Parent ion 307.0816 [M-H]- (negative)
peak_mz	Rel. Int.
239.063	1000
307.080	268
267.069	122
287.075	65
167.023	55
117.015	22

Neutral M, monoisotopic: 308.0896. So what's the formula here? C11H12F4N4O2. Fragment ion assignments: 287.075 C11H10F3N4O2-, 267.069 C11H9F2N4O2-, 167.023 C5H3F4N2-. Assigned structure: C1(C(F)F)=NN(C(=O)c2cc(C)n(C)n2)C(O)(C(F)F)C1. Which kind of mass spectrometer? Orbitrap ID-X. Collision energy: 20% (normalized).
